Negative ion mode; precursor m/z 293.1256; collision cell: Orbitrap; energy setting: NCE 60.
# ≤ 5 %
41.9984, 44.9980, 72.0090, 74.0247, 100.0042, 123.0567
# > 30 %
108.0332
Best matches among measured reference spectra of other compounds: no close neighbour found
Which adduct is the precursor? [M-H]-
What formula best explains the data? C13H18N4O4
Note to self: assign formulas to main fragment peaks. 108.0332 C5H4N2O-
Anyone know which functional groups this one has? amide; methoxy; urea; pyridine; morpholine
Structure, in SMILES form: COc1ccc(NC(=O)NCC(=O)N2CCOCC2)cn1
